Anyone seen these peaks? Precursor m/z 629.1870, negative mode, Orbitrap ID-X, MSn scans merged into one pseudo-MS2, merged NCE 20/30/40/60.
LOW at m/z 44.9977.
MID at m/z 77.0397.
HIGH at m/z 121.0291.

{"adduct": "[M+HCOO]-", "formula": "C30H32O12", "fragments": "121.0291 C7H5O2-; 77.0397 C6H5-; 44.9977 CHO2-", "rdbe": "15", "class": "Lipids and lipid-like molecules / Prenol lipids", "np_class": "Terpenoids; Monoterpenoids; Pinane monoterpenoids", "smiles": "CC12CC(O)C3CC1(OC1OC(COC(=O)c4ccccc4)C(O)C(O)C1O)C3(COC(=O)c1ccccc1)C(=O)O2", "name": "Benzoylalbiflorin", "reported_from": "Paeonia lactiflora, Paeonia veitchii, among others"}
